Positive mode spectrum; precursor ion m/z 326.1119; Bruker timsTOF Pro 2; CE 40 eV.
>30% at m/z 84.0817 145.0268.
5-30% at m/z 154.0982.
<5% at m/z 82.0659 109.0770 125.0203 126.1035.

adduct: [M+H]+
formula: C15H14F3N3O2
groups: amide; benzene ring; piperidine; aryl fluoride
smiles: O=C(Cc1cc(F)c(F)cc1F)N1CCCCC1c1ncon1
